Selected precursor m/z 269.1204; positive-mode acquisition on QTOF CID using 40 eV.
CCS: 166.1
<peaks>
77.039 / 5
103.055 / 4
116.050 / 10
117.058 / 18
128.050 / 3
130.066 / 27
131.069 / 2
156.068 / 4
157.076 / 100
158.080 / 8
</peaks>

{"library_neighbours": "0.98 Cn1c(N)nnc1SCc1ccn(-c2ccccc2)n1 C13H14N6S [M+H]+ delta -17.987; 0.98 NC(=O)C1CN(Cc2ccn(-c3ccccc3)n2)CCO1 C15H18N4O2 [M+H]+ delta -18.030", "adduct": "[M+H]+", "neutral_mass": "268.1124", "candidate_formulas": "C15H13FN4 (+2.6 ppm), C7H20N6OS2 (-3.3 ppm), C12H19F3OS (+8.4 ppm); 20 CHNOPSFCl formulas within 10 ppm", "formula": "C15H13FN4", "groups": "benzene ring, pyridine, pyrazole, aryl fluoride", "smiles": "n1(-c2ccccc2)ccc(CNc2ccncc2F)n1", "name": "3-fluoro-N-[(1-phenyl-1H-pyrazol-3-yl)methyl]pyridin-4-amine"}
